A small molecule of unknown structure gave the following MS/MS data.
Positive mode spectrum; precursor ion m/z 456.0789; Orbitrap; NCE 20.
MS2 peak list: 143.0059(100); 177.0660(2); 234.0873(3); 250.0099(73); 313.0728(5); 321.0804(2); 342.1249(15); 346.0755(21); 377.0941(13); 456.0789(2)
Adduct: [M+H]+
Formula: C19H19ClFN3O5S
Smiles: COc1ccc(OC)c(-c2noc(CN(Cc3c(F)cccc3Cl)S(C)(=O)=O)n2)c1
Name: N-(2-chloro-6-fluorobenzyl)-N-{[3-(2,5-dimethoxyphenyl)-1,2,4-oxadiazol-5-yl]methyl}methanesulfonamide
